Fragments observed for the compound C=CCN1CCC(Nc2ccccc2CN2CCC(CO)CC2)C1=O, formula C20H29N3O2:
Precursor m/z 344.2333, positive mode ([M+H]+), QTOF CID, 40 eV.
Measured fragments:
  229.134=1000 = C14H17N2O+
  132.081=808 = C9H10N+
  144.081=633 = C10H10N+
  122.060=382 = C7H8NO+
  116.107=94 = C6H14NO+
  70.065=66 = C4H8N+
  146.097=66 = C10H12N+
  117.058=63 = C8H7N+
  84.081=62 = C5H10N+
  201.139=61 = C13H17N2+
  172.076=57 = C11H10NO+
  106.065=45 = C7H8N+
  134.097=44 = C9H12N+
  118.065=41 = C8H8N+
  94.065=40 = C6H8N+
  94.029=35 = C5H4NO+
